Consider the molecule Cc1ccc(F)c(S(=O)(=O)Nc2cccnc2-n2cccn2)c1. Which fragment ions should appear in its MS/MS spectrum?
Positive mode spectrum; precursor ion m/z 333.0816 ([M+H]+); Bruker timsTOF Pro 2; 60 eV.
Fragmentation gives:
78.0340 2 C5H4N+
79.0418 4
80.0374 2
92.0372 5 C5H4N2+
93.0452 29 C5H5N2+
103.0296 4
105.0452 8
106.0531 16
119.0483 3
120.0563 75
132.0565 68
133.0640 98
143.0485 4
144.0561 8 C8H6N3+
159.0673 100
